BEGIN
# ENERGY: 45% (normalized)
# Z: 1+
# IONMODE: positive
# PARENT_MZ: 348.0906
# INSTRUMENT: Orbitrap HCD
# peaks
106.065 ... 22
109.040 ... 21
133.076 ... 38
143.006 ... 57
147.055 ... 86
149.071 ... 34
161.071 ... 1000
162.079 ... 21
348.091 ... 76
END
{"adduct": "[M+H]+", "formula": "C17H15ClFN3O2", "rdbe": "11", "groups": "amide; benzene ring; furan; pyrazole; aryl fluoride; aryl chloride", "smiles": "Cn1nccc1-c1ccc(CNC(=O)Cc2c(F)cccc2Cl)o1"}
